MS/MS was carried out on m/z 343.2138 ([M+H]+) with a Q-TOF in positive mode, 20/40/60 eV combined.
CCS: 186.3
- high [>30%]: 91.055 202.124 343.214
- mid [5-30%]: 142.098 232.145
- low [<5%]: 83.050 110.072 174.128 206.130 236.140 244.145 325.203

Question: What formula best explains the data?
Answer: C19H26N4O2
Question: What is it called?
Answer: (3S,4S)-1-benzyl-N-[1-(2-methoxyethyl)-1H-pyrazol-3-yl]-4-methylpyrrolidine-3-carboxamide
Question: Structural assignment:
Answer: COCCn1ccc(NC(=O)C2CN(Cc3ccccc3)CC2C)n1
